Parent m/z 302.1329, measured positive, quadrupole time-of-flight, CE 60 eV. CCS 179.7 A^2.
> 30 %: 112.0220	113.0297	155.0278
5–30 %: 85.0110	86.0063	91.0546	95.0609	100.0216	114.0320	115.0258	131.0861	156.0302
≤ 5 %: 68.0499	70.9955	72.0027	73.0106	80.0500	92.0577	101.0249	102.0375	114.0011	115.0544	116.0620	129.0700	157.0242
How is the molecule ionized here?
[M+H]+
Neutral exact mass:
301.1249
Precursor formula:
C16H20N3OS+
Fragment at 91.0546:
C7H7+
Substructure-indicative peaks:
91.0546 = benzyl/tropylium
What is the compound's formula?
C16H19N3OS
Anyone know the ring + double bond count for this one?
9
Substance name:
3-[(4-methyl-1,3-thiazol-5-yl)methyl]-1-(1,2,3,4-tetrahydronaphthalen-2-yl)urea
2D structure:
Cc1ncsc1CNC(=O)NC1CCc2ccccc2C1
